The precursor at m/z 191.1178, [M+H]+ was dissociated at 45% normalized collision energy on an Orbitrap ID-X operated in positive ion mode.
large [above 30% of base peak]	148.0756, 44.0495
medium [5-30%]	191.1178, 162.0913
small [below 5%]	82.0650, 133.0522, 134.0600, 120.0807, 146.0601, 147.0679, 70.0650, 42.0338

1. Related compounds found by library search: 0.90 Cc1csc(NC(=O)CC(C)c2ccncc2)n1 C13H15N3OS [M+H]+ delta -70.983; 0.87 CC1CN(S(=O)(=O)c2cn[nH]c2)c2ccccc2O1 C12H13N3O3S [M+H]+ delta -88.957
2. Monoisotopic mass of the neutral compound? 190.1106
3. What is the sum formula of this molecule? C11H14N2O
4. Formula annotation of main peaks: 162.0913 C10H12NO+; 148.0756 C9H10NO+; 134.0600 C8H8NO+; 133.0522 C8H7NO+; 120.0807 C8H10N+; 82.0650 C5H8N+; 44.0495 C2H6N+
5. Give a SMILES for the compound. O=c1cccc2n1CC1CNCC2C1
6. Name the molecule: Cytisine
7. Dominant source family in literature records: Fabaceae
